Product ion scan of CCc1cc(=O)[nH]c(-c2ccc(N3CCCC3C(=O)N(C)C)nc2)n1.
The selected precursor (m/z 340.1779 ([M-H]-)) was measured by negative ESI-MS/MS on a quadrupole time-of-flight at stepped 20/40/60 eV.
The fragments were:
199.075 (74), 239.094 (696, C13H11N4O-), 267.125 (539, C15H15N4O-), 340.179 (999, C18H22N5O2-)
CCS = 195.3
